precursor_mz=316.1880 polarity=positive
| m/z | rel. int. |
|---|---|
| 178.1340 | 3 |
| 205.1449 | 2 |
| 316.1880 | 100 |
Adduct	[M+H]+
Candidate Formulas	C15H21N7O (-0.1 ppm), C17H24F3NO (-0.9 ppm), C14H25F4NO2 (-4.5 ppm); 10 CHNOPSFCl formulas within 5 ppm
Formula	C15H21N7O
Precursor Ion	C15H22N7O+
Fragments	178.1340 C10H16N3+
Groups	lactam, pyrimidine
Smiles	CN(Cc1nnc2n1CCNC2=O)c1ccnc(C(C)(C)C)n1
Instrument	Orbitrap ID-X
Collision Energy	NCE 20
